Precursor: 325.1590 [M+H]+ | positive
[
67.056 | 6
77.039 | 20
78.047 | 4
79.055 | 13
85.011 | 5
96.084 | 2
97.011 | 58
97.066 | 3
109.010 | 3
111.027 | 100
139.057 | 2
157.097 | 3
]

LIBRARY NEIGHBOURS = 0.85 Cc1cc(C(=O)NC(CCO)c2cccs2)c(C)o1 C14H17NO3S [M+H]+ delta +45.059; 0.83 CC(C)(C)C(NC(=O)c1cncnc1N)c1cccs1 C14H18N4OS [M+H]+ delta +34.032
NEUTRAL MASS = 324.1508
FORMULA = C16H24N2O3S
GROUPS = alcohol; urea; thiophene
SMILES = CC(C)(CO)C(NC(=O)NC1CC2CCC1O2)c1cccs1
NAME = 1-[3-hydroxy-2,2-dimethyl-1-(thiophen-2-yl)propyl]-3-[(1S,2R,4R)-7-oxabicyclo[2.2.1]heptan-2-yl]urea
INSTRUMENT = Bruker timsTOF Pro 2
COLLISION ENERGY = 60 eV
